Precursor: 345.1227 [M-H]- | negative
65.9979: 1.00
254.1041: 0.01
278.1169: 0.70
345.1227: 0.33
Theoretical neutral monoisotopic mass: 346.1309. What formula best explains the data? C16H19ClN6O. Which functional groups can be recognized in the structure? amide; nitrile; piperidine; pyrimidine; aryl chloride. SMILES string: CC1CCN(C(=O)CC#N)CC1N(C)c1nc(Cl)nc2[nH]ccc12. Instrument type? Orbitrap ID-X. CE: NCE 20%.
